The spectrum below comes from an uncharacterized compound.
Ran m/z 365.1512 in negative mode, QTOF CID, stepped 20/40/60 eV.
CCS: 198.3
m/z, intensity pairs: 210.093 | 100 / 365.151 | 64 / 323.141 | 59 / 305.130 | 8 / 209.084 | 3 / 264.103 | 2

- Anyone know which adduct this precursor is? [M-H]-
- Determine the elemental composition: C21H22N2O4
- Report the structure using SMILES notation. CC(=O)N1CC(O)CC1C(=O)Nc1cccc(-c2ccc3c(c2)CCO3)c1
